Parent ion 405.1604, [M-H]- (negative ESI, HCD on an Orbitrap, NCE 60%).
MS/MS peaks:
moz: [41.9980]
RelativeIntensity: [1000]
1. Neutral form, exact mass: 406.1675
2. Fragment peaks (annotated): 41.9980 CNO-
3. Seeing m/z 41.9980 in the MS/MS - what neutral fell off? C18H25N3O3S
4. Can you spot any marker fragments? 41.9980 = cyanate
5. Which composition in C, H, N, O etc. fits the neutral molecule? C19H26N4O4S
6. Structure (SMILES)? CC1CCN(CCNC(=O)c2nc(CCS(=O)(=O)c3ccccc3)no2)CC1
7. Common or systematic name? 3-[2-(BENZENESULFONYL)ETHYL]-N-[2-(4-METHYLPIPERIDIN-1-YL)ETHYL]-1,2,4-OXADIAZOLE-5-CARBOXAMIDE
